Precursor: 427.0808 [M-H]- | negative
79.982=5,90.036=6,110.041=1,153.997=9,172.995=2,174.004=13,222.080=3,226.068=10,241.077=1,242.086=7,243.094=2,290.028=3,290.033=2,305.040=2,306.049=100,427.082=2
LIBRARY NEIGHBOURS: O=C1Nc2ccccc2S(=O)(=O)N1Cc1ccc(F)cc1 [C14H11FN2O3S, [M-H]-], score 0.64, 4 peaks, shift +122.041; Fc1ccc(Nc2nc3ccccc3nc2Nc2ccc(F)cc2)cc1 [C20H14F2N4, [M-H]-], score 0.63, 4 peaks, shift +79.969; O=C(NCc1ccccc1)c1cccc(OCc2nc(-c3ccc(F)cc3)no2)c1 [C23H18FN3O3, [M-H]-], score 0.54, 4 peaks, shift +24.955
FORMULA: C18H21FN2O5S2
FRAGMENTS: 226.068 C14H9FNO-, 174.004 C6H5FNO2S-, 153.997 C6H4NO2S-
GROUPS: amide; sulfone; sulfonamide; benzene ring; aryl fluoride
SMILES: CC(C)(C)S(=O)(=O)Cc1cccc(NC(=O)c2ccc(S(N)(=O)=O)c(F)c2)c1
INSTRUMENT: Bruker timsTOF Pro 2
COLLISION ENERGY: 40 eV
CCS: 203.2
